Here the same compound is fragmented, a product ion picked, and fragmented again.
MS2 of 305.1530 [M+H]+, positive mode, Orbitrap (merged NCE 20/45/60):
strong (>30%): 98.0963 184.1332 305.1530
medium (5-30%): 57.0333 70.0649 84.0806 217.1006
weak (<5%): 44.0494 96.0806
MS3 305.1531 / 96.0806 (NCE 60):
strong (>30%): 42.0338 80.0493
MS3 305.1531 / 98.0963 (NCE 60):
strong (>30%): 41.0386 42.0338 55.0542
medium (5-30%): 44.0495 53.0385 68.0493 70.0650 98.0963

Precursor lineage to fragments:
C13H25N2O4S+, minus C7H15NO4S gives C6H10N+
C13H25N2O4S+, minus C7H13NO4S gives C6H12N+
Neutral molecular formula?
C13H24N2O4S
Canonical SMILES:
O=S(=O)(NC1CCCN(CC2COCCO2)C1)C1CC1
Chemical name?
N-{1-[(1,4-dioxan-2-yl)methyl]piperidin-3-yl}cyclopropanesulfonamide
